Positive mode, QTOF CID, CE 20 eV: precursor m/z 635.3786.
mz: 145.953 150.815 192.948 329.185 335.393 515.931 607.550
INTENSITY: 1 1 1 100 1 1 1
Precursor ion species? [2M+Na]+
From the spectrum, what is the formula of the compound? C17H26N2O3
What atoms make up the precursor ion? C34H52N4NaO6+
Identify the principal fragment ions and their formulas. 329.185 C17H26N2NaO3+
